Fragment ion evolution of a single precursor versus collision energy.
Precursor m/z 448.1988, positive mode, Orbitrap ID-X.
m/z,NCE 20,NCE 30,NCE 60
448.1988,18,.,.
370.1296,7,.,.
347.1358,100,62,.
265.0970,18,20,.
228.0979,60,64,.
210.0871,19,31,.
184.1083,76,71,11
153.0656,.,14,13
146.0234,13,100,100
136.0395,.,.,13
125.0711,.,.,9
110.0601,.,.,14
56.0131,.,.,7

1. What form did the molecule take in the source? [M+H]+
2. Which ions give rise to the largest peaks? 265.0970 C16H13N2O2+, 210.0871 C9H12N3O3+, 184.1083 C8H14N3O2+, 153.0656 C7H9N2O2+, 146.0234 C8H4NO2+, 136.0395 C7H6NO2+, 110.0601 C6H8NO+
3. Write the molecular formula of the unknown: C24H25N5O4
4. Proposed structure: CN1C(=O)NC2(CCN(C(=O)Nc3cccc(C(=O)N4CCc5ccccc54)c3)CC2)C1=O
